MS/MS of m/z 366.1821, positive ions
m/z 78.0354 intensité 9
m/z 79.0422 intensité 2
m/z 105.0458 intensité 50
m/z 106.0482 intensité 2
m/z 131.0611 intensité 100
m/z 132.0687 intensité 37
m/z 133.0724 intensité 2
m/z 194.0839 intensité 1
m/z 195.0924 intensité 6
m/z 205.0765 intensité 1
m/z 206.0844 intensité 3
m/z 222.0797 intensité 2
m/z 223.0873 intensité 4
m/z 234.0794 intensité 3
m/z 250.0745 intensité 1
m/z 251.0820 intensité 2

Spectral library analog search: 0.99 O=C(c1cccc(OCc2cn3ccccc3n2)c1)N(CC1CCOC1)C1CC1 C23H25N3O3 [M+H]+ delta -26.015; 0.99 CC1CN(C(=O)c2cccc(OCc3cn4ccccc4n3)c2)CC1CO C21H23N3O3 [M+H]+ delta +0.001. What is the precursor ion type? [M+H]+. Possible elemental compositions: C15H29Cl2N5O (-0.3 ppm), C21H23N3O3 (+2.4 ppm), C19H20FN7 (-4.4 ppm); 54 CHNOPSFCl formulas within 10 ppm. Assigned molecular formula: C21H23N3O3. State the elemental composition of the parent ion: C21H24N3O3+. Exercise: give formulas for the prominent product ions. 234.0794 C15H10N2O+, 223.0873 C14H11N2O+, 195.0924 C13H11N2+, 132.0687 C8H8N2+, 131.0611 C8H7N2+, 78.0354 C5H4N+. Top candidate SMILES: c1ccn2cc(COc3cccc(C(=O)N(C)CC4CCOC4)c3)nc2c1. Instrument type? Bruker timsTOF Pro 2. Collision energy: 60 eV. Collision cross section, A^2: 185.1.
